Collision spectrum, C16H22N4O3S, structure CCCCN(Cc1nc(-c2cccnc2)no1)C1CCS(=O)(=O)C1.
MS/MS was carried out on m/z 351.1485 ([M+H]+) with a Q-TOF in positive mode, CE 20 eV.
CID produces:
105.045 7
148.044 3
162.059 8
204.106 100
351.149 64
CCS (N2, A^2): 185.7
